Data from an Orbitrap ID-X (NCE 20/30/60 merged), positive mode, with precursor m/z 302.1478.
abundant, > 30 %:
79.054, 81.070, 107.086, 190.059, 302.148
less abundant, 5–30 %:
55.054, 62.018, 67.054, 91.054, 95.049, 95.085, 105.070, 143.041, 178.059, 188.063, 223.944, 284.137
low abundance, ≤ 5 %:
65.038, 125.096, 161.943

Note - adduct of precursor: [M+H]+
Which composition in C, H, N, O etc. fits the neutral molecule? C14H18F3N3O
Candidate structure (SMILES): Cc1cc(C(F)(F)F)nc(N2CCCC23CCOCC3)n1
